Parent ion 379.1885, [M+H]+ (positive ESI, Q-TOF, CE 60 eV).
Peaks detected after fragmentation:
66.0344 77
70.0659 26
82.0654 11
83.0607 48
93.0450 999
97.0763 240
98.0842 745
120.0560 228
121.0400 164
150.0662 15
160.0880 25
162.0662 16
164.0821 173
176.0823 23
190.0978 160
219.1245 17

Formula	C20H22N6O2
Smiles	c1nc(C)cnc1C(=O)N1CCN(Cc2nc(-c3ccc(C)cc3)no2)CC1
